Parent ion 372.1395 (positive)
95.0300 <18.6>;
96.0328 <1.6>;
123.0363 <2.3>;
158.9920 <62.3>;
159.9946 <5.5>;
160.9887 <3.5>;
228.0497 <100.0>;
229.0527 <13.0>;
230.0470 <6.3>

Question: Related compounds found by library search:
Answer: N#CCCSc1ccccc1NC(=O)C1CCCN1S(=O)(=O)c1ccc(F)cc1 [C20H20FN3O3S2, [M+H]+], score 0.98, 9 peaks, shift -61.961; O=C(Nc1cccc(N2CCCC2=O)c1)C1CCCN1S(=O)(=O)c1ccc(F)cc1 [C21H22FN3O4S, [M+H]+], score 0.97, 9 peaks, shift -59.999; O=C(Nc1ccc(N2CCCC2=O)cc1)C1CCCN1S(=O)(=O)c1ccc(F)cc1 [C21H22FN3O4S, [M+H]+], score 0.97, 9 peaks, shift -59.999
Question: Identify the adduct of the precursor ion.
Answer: [M+H]+
Question: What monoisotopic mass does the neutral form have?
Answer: 371.1315
Question: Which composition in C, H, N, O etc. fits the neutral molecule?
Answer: C16H22FN3O4S
Question: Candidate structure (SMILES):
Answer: CCN(C)C(=O)CNC(=O)C1CCCN1S(=O)(=O)c1ccc(F)cc1
Question: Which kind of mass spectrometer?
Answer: Bruker timsTOF Pro 2
Question: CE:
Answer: 40 eV
Question: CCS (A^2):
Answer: 183.6
